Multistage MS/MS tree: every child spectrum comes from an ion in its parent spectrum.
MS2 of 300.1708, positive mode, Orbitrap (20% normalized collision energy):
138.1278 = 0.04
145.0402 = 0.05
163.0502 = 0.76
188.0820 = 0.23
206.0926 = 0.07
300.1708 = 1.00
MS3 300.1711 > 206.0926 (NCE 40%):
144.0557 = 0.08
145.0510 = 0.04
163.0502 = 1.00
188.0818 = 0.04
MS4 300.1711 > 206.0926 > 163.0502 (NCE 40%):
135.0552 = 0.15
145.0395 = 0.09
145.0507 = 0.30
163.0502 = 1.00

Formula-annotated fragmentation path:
C17H22N3O2+ -(C7H10)-> C10H12N3O2+ -(C2H5N)-> C8H7N2O2+
Adduct	[M+H]+
Formula	C17H21N3O2
Smiles	O=C(c1cccc2[nH]cnc12)N1CCOCC2(CCCC2)C1
